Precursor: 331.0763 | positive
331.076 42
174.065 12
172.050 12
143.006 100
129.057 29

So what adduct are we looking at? [M+H]+
Give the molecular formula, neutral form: C16H12ClFN4O
Formula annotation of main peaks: 174.065 C9H8N3O+, 172.050 C9H6N3O+, 143.006 C7H5ClF+
Neutral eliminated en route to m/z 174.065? C7H5ClFN
Functional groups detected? amide; benzene ring; pyridine; pyrazole; aryl fluoride; aryl chloride
Candidate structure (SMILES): C(=O)(NCc1ccc(F)c(Cl)c1)c1ccc(-n2cccn2)nc1
Which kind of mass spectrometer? Orbitrap ID-X
CE: merged NCE 20/45
